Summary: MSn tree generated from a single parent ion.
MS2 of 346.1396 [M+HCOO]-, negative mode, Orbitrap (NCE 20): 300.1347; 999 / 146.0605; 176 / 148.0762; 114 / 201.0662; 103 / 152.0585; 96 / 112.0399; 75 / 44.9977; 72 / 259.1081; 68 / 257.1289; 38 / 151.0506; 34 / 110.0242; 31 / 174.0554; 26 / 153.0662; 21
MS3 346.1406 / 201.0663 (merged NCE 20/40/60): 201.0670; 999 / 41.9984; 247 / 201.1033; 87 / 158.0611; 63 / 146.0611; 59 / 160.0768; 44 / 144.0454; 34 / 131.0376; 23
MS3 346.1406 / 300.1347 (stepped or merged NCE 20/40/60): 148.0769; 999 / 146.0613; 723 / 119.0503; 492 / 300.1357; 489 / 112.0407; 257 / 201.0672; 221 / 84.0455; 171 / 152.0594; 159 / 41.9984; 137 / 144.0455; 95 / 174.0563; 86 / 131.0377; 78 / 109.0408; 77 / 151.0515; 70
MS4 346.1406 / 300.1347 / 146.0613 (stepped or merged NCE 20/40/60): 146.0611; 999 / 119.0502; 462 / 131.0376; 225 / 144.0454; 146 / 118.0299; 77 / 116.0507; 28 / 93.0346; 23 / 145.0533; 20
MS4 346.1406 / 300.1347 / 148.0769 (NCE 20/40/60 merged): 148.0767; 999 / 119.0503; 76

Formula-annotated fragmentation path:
C17H20N3O5-, minus CH2O2 gives C16H18N3O3-, minus C7H10N2O2 gives C9H8NO-
C17H20N3O5-, minus CH2O2 gives C16H18N3O3-, minus C7H8N2O2 gives C9H10NO-
FORMULA	C16H19N3O3
SMILES	CCc1onc(C)c1NC(=O)N1CCc2ccc(O)cc2C1
